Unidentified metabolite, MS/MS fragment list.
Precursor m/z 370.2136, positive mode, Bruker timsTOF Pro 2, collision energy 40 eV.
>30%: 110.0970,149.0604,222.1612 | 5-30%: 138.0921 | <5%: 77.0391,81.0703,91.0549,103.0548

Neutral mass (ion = [M+H]+): 370.2136 - 1.0073 = 369.2063 Da.
Candidate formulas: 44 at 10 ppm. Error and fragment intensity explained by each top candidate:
C18H28FN3O4 -0.2 ppm, 100%
C14H27N9OS +1.1 ppm, 100%
C21H27N3O3 +2.9 ppm, 100%
Coverage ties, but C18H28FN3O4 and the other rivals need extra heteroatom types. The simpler C21H27N3O3 is right (+2.9 ppm; RDBE 10).
Consistent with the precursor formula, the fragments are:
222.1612 C12H20N3O+, loss of C9H8O2
149.0604 C9H9O2+, loss of C12H19N3O
138.0921 C8H12NO+, loss of C13H16N2O2
110.0970 C7H12N+, loss of C14H16N2O3
Which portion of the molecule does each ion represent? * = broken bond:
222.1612 *N1CC2CCCC2(c2nc(C(C)C)no2)C1
149.0604 *C(=O)c1cc(CC)ccc1O
138.0921 *C(=O)N1CC2CCCC2(*)C1
110.0970 *N1CC2CCCC2(*)C1
Hence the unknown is CCc1ccc(O)c(C(=O)N2CC3CCCC3(c3nc(C(C)C)no3)C2)c1, corresponding to C21H27N3O3.
